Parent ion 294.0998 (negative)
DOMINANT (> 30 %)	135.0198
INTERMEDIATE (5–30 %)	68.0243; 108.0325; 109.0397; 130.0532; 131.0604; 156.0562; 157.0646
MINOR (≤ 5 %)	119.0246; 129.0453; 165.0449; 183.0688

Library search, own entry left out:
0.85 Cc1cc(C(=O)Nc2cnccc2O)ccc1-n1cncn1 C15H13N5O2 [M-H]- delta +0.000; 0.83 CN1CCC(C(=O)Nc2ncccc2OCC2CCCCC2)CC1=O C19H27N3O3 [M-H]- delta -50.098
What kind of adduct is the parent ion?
[M-H]-
Candidate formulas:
C15H13N5O2 (+0.5 ppm), C9H18ClF4N3O (-1.3 ppm), C9H19Cl2N7 (-2.8 ppm), C14H18ClN3O2 (-5.7 ppm); 30 CHNOPSFCl formulas within 10 ppm
Formula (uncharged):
C15H13N5O2
Ion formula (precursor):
C15H12N5O2-
Predicted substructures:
amide; benzene ring; pyridine
Structural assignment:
Cc1cc(-n2cncn2)ccc1C(=O)Nc1cnccc1O
Q: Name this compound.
N-(4-hydroxypyridin-3-yl)-2-methyl-4-(1H-1,2,4-triazol-1-yl)benzamide
Instrument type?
Bruker timsTOF Pro 2
Which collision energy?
60 eV
Collision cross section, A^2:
169.8
